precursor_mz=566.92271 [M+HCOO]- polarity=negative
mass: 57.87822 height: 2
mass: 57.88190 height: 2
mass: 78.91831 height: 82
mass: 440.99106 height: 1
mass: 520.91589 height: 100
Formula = C20H16Br2N2O3S
Fragments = 520.91589 C20H15Br2N2O3S-; 78.91831 Br-
Neutral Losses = CH2O2 (formic acid from the adduct) to 520.91589
Smiles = Brc1ccc(C(=O)Nc2ccc(Br)cc2)cc1S(=O)(=O)NCc1ccccc1
Name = RS-1
Instrument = Orbitrap ID-X
Collision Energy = NCE 20
